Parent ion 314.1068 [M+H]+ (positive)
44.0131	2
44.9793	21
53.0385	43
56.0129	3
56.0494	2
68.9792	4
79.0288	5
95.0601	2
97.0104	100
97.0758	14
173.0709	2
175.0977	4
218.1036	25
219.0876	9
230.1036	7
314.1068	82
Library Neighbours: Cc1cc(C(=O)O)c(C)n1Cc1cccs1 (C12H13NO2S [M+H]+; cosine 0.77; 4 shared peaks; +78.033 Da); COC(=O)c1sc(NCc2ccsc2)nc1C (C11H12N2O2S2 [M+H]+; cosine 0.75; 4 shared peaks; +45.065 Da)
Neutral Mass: 313.0997
Formula: C15H15N5OS
Precursor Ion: C15H16N5OS+
Fragments: 230.1036 C11H12N5O+; 218.1036 C10H12N5O+; 97.0758 C5H9N2+; 97.0104 C5H5S+; 79.0288 C4H3N2+
Smiles: Cc1cc(C)n(-c2ccc(C(=O)NCc3cccs3)nn2)n1
Instrument: Orbitrap ID-X, MSn scans merged into one pseudo-MS2
Collision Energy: NCE 20/40/45/60 merged
